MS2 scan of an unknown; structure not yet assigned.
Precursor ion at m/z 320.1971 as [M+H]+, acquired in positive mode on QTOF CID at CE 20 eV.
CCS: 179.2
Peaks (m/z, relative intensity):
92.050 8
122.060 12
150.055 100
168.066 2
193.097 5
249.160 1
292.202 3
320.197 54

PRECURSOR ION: C17H26N3O3+
FRAGMENTS: 292.202 C16H26N3O2+, 193.097 C10H13N2O2+, 150.055 C8H8NO2+, 122.060 C7H8NO+, 92.050 C6H6N+
NEUTRAL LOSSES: CO (carbon monoxide) to 292.202
FORMULA: C17H25N3O3
RDBE: 7
GROUPS: amide, lactam, methoxy, pyridine, piperazine
SMILES: COc1cc(C)cnc1C(=O)N1CCN(CC(C)C)C(=O)C1C
